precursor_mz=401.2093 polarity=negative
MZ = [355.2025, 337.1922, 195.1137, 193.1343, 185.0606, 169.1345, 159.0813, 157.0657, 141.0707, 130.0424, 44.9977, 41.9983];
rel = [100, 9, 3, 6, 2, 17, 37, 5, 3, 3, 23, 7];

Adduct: [M+HCOO]-
Formula: C21H28N2O3
Fragments: 355.2025 C21H27N2O3-, 337.1922 C21H25N2O2-, 193.1343 C11H17N2O-, 169.1345 C9H17N2O-, 159.0813 C11H11O-, 157.0657 C11H9O-, 130.0424 C9H6O-, 41.9983 CNO-
Smiles: CC1(C)CCC(NC(=O)C2CC23CCOc2ccccc23)(C(N)=O)CC1
Instrument: Orbitrap ID-X, MSn scans merged into one pseudo-MS2
Collision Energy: merged NCE 15/20/40/60
